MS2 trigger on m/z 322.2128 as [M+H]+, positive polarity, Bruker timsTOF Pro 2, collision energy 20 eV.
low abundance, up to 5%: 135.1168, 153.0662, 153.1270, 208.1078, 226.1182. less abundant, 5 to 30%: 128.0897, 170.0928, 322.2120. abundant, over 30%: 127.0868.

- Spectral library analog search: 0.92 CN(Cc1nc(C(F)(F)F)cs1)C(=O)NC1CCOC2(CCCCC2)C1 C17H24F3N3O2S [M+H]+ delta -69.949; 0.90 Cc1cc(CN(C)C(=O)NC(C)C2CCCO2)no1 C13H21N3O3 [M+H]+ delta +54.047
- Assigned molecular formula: C17H27N3O3
- Substructures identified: urea
- Can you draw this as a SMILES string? Cc1cc(CN(C)C(=O)NC2CCOC3(CCCCC3)C2)no1
